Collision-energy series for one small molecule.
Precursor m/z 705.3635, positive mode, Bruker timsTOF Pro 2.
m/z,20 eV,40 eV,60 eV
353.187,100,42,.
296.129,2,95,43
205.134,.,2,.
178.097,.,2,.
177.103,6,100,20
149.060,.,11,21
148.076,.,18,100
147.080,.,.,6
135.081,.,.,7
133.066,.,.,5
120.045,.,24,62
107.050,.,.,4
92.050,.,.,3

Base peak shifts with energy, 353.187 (C21H25N2O3+) first, then 148.076 (C9H10NO+) at the top of the ramp.
Question: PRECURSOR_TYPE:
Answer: [2M+H]+
Question: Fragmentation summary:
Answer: 353.187 C21H25N2O3+, 296.129 C18H18NO3+, 177.103 C10H13N2O+, 149.060 C9H9O2+, 148.076 C9H10NO+, 120.045 C7H6NO+
Question: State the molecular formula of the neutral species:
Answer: C21H24N2O3
Question: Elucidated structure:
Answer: CCOc1ccccc1CCC(=O)Nc1cccc(C(=O)NC2CC2)c1
